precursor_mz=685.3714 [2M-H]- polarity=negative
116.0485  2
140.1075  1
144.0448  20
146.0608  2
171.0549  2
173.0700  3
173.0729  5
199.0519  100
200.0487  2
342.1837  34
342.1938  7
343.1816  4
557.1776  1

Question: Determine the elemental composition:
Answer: C19H25N3O3
Question: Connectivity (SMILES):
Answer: CN(CC1CCCCC1O)C(=O)NCc1cc(=O)[nH]c2ccccc12
Question: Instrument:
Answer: Bruker timsTOF Pro 2
Question: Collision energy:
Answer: 60 eV
Question: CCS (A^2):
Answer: 259.2
